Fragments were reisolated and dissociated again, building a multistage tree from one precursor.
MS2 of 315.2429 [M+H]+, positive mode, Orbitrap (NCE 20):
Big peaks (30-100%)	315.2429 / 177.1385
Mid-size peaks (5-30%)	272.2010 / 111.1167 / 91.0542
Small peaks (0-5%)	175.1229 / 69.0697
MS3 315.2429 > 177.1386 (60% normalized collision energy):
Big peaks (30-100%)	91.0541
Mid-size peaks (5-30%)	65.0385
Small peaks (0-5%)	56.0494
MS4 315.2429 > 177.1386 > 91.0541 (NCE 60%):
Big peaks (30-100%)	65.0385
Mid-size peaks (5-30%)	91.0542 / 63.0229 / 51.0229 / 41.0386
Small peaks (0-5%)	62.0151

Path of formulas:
C20H31N2O+ -(C9H14O)-> C11H17N2+ -(C4H10N2)-> C7H7+
Based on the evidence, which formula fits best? C20H30N2O
SMILES: CCC1CCC(C(=O)N2CCN(Cc3ccccc3)CC2)CC1
